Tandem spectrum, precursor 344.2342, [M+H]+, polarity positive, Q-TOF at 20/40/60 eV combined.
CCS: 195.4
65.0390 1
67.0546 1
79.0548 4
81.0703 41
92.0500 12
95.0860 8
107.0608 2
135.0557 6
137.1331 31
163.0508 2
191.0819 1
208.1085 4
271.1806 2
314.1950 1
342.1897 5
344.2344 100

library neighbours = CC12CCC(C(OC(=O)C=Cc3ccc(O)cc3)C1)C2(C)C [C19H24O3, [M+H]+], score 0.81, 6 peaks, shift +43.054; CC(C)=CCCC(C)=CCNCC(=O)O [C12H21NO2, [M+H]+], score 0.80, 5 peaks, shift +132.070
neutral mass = 343.2260
formula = C20H29N3O2
fragments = 208.1085 C10H14N3O2+, 137.1331 C10H17+, 135.0557 C7H7N2O+, 95.0860 C7H11+, 92.0500 C6H6N+, 81.0703 C6H9+, 79.0548 C6H7+
smiles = Cc1nc(C(=O)N(C)C)ccc1C(=O)NC1CC2CCC1(C)C2(C)C
